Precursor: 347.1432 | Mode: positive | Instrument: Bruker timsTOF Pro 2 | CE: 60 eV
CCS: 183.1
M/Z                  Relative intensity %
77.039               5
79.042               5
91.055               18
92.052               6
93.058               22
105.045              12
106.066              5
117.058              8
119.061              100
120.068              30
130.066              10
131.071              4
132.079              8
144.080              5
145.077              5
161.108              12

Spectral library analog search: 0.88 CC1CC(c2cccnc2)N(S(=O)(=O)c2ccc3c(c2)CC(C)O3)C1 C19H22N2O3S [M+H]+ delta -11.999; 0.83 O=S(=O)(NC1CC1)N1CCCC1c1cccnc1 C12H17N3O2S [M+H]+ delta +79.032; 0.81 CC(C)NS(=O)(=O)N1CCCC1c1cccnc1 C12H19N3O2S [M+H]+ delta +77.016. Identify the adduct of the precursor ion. [M+H]+. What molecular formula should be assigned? C18H22N2O3S. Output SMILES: COc1ccc(C)cc1S(=O)(=O)N1CC(C)CC1c1cccnc1.
